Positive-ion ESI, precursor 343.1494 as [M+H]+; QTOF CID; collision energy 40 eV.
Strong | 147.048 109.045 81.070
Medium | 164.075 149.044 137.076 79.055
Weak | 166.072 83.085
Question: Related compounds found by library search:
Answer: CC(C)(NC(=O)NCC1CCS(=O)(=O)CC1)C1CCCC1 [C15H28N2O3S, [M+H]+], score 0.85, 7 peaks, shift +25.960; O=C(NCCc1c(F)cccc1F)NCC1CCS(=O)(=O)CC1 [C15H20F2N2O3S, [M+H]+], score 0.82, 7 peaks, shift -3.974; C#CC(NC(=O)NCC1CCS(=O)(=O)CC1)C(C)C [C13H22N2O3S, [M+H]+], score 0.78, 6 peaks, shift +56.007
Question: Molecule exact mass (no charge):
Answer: 342.1413
Question: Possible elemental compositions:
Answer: C15H22N2O7 (-1.7 ppm), C16H23FN2O3S (+2.3 ppm), C8H19F5N6O3 (-5.1 ppm), C13H19FN6O4 (-8.9 ppm); 63 CHNOPSFCl formulas within 10 ppm
Question: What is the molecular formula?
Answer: C16H23FN2O3S
Question: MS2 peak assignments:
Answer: 164.075 C6H14NO2S+; 147.048 C6H11O2S+; 137.076 C9H10F+; 109.045 C7H6F+; 83.085 C6H11+; 81.070 C6H9+; 79.055 C6H7+
Question: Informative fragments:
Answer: 109.045 = fluorobenzyl
Question: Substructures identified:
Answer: sulfone; urea; benzene ring; aryl fluoride
Question: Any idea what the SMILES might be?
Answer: CC(Cc1ccc(F)cc1)NC(=O)NCC1CCS(=O)(=O)CC1
